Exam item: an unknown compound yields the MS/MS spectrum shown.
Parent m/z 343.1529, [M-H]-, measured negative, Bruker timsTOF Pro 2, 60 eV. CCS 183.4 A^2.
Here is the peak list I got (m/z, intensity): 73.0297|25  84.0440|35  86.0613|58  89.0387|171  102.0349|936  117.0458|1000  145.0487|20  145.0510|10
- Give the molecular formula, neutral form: C16H20N6O3
- Give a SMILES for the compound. n1c(-c2ccccc2)nnn1CC(=O)NC(C)C(=O)N1CCOCC1
